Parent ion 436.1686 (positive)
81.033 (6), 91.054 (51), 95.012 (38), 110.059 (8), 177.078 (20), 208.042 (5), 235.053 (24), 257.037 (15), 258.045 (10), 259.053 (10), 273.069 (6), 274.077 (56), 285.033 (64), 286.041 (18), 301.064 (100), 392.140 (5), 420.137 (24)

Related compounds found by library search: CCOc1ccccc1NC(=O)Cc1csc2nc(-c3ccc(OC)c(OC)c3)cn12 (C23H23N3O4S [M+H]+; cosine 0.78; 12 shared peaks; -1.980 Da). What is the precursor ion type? [M+H]+. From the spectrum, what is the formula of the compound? C24H25N3O3S. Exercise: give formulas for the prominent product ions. 301.064 C15H13N2O3S+, 285.033 C14H9N2O3S+, 274.077 C14H14N2O2S+. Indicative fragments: 91.054 = benzyl/tropylium. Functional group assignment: amide, methoxy, benzene ring, imidazole, thiazole. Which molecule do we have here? N-benzyl-2-[6-(3,4-dimethoxyphenyl)imidazo[2,1-b][1,3]thiazol-3-yl]-N-ethylacetamide. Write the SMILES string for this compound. CCN(Cc1ccccc1)C(=O)Cc1csc2nc(-c3ccc(OC)c(OC)c3)cn12. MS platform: Orbitrap ID-X. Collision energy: NCE 60%.
